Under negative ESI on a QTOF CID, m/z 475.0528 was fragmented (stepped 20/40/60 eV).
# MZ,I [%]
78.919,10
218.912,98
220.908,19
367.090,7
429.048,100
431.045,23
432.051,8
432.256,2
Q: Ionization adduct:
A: [M+HCOO]-
Q: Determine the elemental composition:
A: C17H23BrN2O4S
Q: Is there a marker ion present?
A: 78.919 = bromide
Q: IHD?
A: 7
Q: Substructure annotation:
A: amide, sulfonamide, benzene ring, piperidine, aryl bromide
Q: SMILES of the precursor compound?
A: O=C(NCC1CCCO1)C1CCCCN1S(=O)(=O)c1ccc(Br)cc1
Q: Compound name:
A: 1-(4-bromobenzenesulfonyl)-N-[(oxolan-2-yl)methyl]piperidine-2-carboxamide
